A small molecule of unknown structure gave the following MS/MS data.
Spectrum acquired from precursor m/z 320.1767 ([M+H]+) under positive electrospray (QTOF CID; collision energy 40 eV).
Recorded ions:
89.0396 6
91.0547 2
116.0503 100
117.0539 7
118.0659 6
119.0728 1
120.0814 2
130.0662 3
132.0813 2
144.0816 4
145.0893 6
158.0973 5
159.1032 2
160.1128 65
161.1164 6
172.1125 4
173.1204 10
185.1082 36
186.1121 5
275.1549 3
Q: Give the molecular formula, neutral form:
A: C20H21N3O
Q: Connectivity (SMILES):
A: Cc1ccc(N2CCCC(NCc3cccc(C#N)c3)C2=O)cc1
